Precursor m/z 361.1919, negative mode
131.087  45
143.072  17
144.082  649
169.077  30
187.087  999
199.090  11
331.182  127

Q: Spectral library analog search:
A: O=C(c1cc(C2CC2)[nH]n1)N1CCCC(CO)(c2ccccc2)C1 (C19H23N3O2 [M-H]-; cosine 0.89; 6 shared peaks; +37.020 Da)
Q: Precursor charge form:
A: [M-H]-
Q: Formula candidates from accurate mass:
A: C23H26N2O2 (-0.7 ppm), C16H31F4O2P (-1.7 ppm), C12H29ClF2N6O2 (-4.6 ppm), C11H26N10O2S (+8.5 ppm); 41 CHNOPSFCl formulas within 10 ppm
Q: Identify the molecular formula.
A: C23H26N2O2
Q: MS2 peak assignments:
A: 331.182 C22H23N2O-, 187.087 C11H11N2O-, 144.082 C10H10N-
Q: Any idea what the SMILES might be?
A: Cc1cc(C)c2cc(C(=O)N3CCCC(CO)(c4ccccc4)C3)[nH]c2c1
Q: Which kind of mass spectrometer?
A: Bruker timsTOF Pro 2
Q: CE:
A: 40 eV
Q: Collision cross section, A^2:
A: 193.4
